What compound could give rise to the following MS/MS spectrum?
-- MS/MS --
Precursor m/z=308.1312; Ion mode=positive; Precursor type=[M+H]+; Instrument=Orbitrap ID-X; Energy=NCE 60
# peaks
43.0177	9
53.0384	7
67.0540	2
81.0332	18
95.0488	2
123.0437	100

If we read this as [M+H]+, the neutral should be 308.1312 - 1.0073 = 307.1239 Da.
Accurate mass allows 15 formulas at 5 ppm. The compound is C16H21NO3S (-0.9 ppm, 7 rings plus double bonds).
Assign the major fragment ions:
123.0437 C7H7O2+, loss of C9H15NOS
81.0332 C5H5O+, loss of C11H17NO2S
53.0384 C4H5+, loss of C12H17NO3S
43.0177 C2H3O+, loss of C14H19NO2S
Fragment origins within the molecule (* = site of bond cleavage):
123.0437 *C(=O)c1cc(C)oc1C
Formula C16H21NO3S - structure Cc1cc(C(=O)NCCC(CCO)c2cccs2)c(C)o1.
Be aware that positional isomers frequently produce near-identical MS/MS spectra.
